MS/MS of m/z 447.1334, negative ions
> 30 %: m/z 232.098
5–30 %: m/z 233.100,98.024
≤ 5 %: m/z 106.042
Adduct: [M+HCOO]-
Formula: C21H23ClN2O4
Precursor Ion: C22H24ClN2O6-
Smiles: COc1ccc(CCNC(=O)C2CC(=O)N(c3cc(Cl)ccc3OC)C2)cc1
Instrument: Bruker timsTOF Pro 2
Collision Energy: stepped 20/40/60 eV
Ccs: 204.7
